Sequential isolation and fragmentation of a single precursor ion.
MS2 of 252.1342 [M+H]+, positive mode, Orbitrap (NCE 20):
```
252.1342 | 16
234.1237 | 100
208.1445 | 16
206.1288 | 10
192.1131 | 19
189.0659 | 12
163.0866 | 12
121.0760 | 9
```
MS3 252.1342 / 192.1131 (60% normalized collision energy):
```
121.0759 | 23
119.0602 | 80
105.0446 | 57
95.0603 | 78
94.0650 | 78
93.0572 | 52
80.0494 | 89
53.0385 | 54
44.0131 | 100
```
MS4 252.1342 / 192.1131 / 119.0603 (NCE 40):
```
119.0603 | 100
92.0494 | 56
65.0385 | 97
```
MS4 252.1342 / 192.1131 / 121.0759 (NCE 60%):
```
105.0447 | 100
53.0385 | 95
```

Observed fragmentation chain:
C12H18N3O3+, minus C2H4O2 gives C10H14N3O+, minus C3H7NO gives C7H7N2+
C12H18N3O3+, minus C2H4O2 gives C10H14N3O+, minus C3H5NO gives C7H9N2+
formula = C12H17N3O3
smiles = CCN1C(=O)CCC(C(=O)O)C1c1cnn(C)c1
